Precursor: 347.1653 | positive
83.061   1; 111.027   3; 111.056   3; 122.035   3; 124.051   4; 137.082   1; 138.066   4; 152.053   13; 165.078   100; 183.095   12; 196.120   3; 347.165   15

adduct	[M+H]+
candidate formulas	C16H22N6OS (+1.3 ppm), C21H24F2S (+3.9 ppm), C17H23N4O2P (+6.2 ppm), C18H20F2N4O (-7.2 ppm), C10H27ClN6O3S (+7.6 ppm); 60 CHNOPSFCl formulas within 10 ppm
formula	C16H22N6OS
precursor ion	C16H23N6OS+
fragments	183.095 C9H15N2S+, 165.078 C7H9N4O+, 152.053 C8H10NS+
smiles	Cc1nc2c(s1)C(N(C)C(=O)Nc1cncnc1N(C)C)CCC2
instrument	Bruker timsTOF Pro 2
collision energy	stepped 20/40/60 eV
ccs	179.6
